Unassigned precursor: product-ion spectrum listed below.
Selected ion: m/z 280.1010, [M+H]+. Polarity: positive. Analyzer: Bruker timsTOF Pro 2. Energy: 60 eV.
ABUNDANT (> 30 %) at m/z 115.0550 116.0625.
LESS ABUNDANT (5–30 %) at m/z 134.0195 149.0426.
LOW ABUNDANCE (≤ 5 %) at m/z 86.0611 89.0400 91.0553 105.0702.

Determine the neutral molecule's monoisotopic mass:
279.0929
Formula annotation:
C14H17NO3S
DBE:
7
Report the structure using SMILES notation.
c1cccc2c1CCSC2C(=O)NCCCC(=O)O
Identified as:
4-[(3,4-dihydro-1H-2-benzothiopyran-1-yl)formamido]butanoic acid
